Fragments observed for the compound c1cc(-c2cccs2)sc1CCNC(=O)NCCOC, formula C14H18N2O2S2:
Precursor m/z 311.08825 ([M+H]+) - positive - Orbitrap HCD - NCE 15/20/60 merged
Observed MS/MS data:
44.04946 56
76.07545 100
147.02634 3
160.03412 15
193.01407 26
210.04063 11
236.02000 12
279.06262 4
311.08730 10
